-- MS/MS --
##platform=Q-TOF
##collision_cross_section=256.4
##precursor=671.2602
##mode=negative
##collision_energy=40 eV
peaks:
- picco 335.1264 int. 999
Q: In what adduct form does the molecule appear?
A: [2M-H]-
Q: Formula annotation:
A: C17H16N6O2
Q: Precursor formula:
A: C34H31N12O4-
Q: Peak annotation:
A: 335.1264 C17H15N6O2-
